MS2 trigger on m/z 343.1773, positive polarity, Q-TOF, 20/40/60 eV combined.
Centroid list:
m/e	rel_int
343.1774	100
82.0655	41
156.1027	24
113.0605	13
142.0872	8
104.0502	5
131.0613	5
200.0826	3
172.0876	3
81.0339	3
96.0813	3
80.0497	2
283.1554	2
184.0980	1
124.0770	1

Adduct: [M+H]+
Fragments: 156.1027 C8H14NO2+, 113.0605 C6H9O2+, 82.0655 C5H8N+
Formula: C18H22N4O3
Rdbe: 10
Smiles: COC(=O)C1CCN(C(=O)Cn2nc(C)nc2-c2ccccc2)CC1
Name: methyl 1-[2-(3-methyl-5-phenyl-1H-1,2,4-triazol-1-yl)acetyl]piperidine-4-carboxylate
